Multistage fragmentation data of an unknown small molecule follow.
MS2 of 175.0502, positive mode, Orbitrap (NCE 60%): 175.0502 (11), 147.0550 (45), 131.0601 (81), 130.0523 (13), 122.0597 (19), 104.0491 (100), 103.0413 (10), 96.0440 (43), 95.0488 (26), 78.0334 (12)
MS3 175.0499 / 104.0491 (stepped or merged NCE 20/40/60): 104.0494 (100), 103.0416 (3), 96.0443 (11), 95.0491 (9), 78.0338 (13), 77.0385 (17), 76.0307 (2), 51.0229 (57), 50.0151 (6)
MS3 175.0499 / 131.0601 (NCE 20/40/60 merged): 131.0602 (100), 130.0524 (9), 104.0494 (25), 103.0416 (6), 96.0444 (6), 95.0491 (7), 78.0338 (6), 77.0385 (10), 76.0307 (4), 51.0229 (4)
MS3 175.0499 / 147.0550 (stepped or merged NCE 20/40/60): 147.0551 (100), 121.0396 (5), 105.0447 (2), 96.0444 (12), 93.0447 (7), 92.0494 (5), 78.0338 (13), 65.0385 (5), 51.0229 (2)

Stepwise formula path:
C9H7N2O2+, minus CO2 gives C8H7N2+
C9H7N2O2+, minus CO gives C8H7N2O+
Adduct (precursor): [M+H]+
Which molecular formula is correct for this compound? C9H6N2O2
Q: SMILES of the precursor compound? O=C(O)c1ccnc2ncccc12
Compound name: 1,8-naphthyridine-4-carboxylic acid
